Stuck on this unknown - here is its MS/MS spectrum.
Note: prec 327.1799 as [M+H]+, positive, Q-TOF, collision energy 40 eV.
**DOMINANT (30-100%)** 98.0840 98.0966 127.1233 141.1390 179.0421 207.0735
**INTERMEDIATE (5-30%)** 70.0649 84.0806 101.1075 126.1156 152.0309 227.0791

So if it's [M+H]+, the molecule itself is 327.1799 - 1.0073 = 326.1726 Da.
30 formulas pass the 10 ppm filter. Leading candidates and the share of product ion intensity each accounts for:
C11H27FN6S2 +1.1 ppm, 100%
C11H27N4O5P +2.2 ppm, 100%
C16H21F3N4 +2.4 ppm, 100%
Tied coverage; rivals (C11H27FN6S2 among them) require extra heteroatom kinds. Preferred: C16H21F3N4, +2.4 ppm, RDBE 7.
Sub-formulas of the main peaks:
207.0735 C11H9F2N2+, loss of C5H13FN2
179.0421 C9H5F2N2+, loss of C7H17FN2
141.1390 C8H17N2+, loss of C8H5F3N2
127.1233 C7H15N2+, loss of C9H7F3N2
98.0966 C6H12N+, loss of C10H10F3N3
Possible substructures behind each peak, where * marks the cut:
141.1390 *CC(C)N1CCN(C)CC1
127.1233 *C(C)N1CCN(C)CC1
Taken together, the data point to CC(CNc1ccc(C(F)(F)F)c(C#N)c1)N1CCN(C)CC1 (C16H21F3N4).
